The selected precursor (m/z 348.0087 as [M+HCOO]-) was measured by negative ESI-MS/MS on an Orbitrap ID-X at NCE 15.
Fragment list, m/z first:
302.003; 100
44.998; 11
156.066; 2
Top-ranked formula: C11H14BrNO4. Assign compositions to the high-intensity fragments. 302.003 C11H13BrNO4-. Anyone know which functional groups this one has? amide, alcohol, furan, aryl bromide. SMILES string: c1cc(Br)oc1C(=O)NCC1(O)CCOCC1.
